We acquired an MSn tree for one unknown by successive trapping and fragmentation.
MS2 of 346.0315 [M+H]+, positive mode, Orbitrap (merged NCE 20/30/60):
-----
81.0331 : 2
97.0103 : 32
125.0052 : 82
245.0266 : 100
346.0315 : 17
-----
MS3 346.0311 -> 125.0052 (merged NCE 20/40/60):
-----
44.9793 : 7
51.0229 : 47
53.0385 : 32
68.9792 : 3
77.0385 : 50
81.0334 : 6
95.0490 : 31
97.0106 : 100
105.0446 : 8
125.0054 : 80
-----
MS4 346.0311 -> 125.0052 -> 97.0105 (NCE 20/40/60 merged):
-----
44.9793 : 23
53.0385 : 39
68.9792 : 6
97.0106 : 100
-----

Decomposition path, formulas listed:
C15H12N3O3S2+ -(C9H7N3O2S)-> C6H5OS+ -(CO)-> C5H5S+
Formula	C15H11N3O3S2
Smiles	O=C(Nc1nncs1)c1ccc(S(=O)(=O)c2ccccc2)cc1
Name	4-Benzenesulfonyl-N-[1,3,4]thiadiazol-2-yl-benzamide
